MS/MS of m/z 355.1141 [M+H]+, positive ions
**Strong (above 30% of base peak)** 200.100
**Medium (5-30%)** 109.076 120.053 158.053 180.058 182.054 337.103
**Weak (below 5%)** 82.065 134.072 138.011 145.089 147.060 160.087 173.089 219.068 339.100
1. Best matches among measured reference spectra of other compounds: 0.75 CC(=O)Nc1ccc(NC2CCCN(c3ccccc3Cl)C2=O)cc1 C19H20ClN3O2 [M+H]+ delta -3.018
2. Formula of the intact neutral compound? C16H17ClF2N4O
3. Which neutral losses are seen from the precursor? H2O (water) to 337.103
4. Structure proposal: O=C1C(Nc2cnn(CC(F)F)c2)CCCN1c1ccccc1Cl
5. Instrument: Bruker timsTOF Pro 2
6. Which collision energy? 40 eV
7. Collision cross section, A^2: 179.2
